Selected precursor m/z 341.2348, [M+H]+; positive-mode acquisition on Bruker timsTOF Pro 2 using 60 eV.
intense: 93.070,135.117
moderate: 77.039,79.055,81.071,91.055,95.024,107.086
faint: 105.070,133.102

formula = C20H28N4O
smiles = CC(C)n1nccc1C(=O)N(CCC#N)C12CC3CC(CC(C3)C1)C2
name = N-(adamantan-1-yl)-N-(2-cyanoethyl)-1-(propan-2-yl)-1H-pyrazole-5-carboxamide
